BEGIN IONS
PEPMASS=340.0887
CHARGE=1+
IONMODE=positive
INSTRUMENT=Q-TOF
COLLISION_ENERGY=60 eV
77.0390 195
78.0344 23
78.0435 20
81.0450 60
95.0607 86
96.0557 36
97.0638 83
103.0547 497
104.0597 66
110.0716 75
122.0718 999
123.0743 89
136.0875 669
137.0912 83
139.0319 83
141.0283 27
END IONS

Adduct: [M+H]+
Formula: C15H18ClN3O2S
Groups: benzene ring; aryl chloride
Smiles: Cc1nnc(CS(=O)(=O)C(C)c2ccccc2Cl)n1C1CC1
